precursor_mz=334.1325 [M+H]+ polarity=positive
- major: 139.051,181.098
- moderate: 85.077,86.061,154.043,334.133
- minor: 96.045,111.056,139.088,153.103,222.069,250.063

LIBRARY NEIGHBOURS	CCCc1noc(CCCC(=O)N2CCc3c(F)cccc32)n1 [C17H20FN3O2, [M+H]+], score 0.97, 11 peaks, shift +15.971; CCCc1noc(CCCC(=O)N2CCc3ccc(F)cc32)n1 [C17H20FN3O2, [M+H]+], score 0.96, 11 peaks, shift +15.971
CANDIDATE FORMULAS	C8H22ClFN7O2P (+2.1 ppm), C9H18F3N5O5 (-2.3 ppm), C17H20ClN3O2 (+2.5 ppm); 59 CHNOPSFCl formulas within 10 ppm
FORMULA	C17H20ClN3O2
RDBE	9
SMILES	CCCc1noc(CCCC(=O)N2CCc3ccc(Cl)cc32)n1
INSTRUMENT	Bruker timsTOF Pro 2
COLLISION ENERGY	20 eV
CCS	178.6
